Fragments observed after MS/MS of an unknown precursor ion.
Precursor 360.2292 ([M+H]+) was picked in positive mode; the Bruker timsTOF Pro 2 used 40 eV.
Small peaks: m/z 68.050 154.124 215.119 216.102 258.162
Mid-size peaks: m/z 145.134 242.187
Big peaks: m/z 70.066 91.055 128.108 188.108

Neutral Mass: 359.2209
Precursor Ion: C20H30N3O3+
Fragments: 242.187 C12H24N3O2+, 216.102 C13H14NO2+, 215.119 C13H15N2O+, 188.108 C12H14NO+, 145.134 C7H17N2O+, 128.108 C7H14NO+, 91.055 C7H7+, 70.066 C4H8N+
Diagnostic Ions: 91.055 = benzyl/tropylium; 70.066 = pyrrolinium (proline/pyrrolidine immonium)
Formula: C20H29N3O3
Rdbe: 8
Groups: amide; benzene ring; pyrrolidine
Smiles: CC(C)(C)C(=O)NCCNC(=O)C1CCCN1C(=O)Cc1ccccc1
